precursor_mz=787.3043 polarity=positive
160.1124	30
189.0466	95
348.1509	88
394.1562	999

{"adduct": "[2M+H]+", "neutral_mass": "393.1489", "formula": "C22H20FN3O3", "fragments": "394.1562 C22H21FN3O3+; 348.1509 C21H19FN3O+", "smiles": "O=C(c1ccc(-n2cccn2)c(F)c1)N1CCC(C(=O)O)(c2ccccc2)CC1", "name": "1-[3-fluoro-4-(1H-pyrazol-1-yl)benzoyl]-4-phenylpiperidine-4-carboxylic acid", "instrument": "Bruker timsTOF Pro 2", "collision_energy": "40 eV", "ccs": "271.0"}
